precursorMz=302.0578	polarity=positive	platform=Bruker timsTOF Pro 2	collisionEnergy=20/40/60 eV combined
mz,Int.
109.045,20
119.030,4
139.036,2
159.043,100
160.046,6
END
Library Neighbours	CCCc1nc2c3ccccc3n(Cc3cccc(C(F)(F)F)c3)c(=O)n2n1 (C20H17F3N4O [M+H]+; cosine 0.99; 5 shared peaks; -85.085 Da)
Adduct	[M+H]+
Neutral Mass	301.0497
Candidate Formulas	C16H12ClNO3 (-0.2 ppm), C14H14ClF2NS (+0.6 ppm), C12H10F3N3OS (+2.8 ppm), C8H17FN3O2PS2 (+7.1 ppm), C11H8N7O2P (+9.3 ppm); 56 CHNOPSFCl formulas within 10 ppm
Formula	C12H10F3N3OS
Fragments	159.043 C8H6F3+; 119.030 C8H4F+
Smiles	FC(F)(F)c1cccc(CN(C)C(=O)c2cnsn2)c1
